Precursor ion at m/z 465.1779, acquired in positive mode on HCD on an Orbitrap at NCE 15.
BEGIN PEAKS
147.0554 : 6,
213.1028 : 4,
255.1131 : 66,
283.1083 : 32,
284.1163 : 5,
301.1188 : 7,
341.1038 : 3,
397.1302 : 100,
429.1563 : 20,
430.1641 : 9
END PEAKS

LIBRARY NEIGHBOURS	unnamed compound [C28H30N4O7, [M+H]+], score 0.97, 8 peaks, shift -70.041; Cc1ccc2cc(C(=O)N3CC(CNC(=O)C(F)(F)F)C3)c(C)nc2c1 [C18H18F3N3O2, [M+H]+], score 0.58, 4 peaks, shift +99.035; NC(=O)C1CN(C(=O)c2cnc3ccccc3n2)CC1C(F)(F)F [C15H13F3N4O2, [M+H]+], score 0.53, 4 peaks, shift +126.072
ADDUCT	[M+H]+
NEUTRAL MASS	464.1696
CANDIDATE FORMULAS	C23H32Cl2F2O3 (+2.1 ppm), C24H24N4O6 (+2.2 ppm), C16H25F5N4O6 (+2.6 ppm), C17H32F3N2O5PS (-3.3 ppm), C15H26F5N6O3P (-3.9 ppm); 135 CHNOPSFCl formulas within 5 ppm
FORMULA	C24H24N4O6
PRECURSOR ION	C24H25N4O6+
CLASS	Carboxylic acids and derivatives / Amino acids, peptides, and analogues
NAME	Tryptoquivaline R
SMILES	COC(=O)C(CC1(O)c2ccccc2N2C(=O)C(C)(C)N(O)C21)n1cnc2ccccc2c1=O
